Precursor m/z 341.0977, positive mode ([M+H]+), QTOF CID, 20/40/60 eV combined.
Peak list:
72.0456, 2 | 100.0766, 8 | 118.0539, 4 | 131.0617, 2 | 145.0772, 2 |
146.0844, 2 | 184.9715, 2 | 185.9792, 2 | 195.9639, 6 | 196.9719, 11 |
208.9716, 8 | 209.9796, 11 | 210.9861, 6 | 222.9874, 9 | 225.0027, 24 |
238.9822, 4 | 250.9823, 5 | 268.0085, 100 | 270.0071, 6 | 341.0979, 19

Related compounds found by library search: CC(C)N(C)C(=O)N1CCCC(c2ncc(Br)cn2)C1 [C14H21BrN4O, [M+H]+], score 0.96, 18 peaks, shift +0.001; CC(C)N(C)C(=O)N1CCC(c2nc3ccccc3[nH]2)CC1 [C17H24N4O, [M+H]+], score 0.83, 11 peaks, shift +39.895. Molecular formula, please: C14H21BrN4O. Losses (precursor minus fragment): C4H11N (diethylamine) to 268.0085. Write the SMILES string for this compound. CCN(CC)C(=O)N1CCCC(c2ncc(Br)cn2)C1.
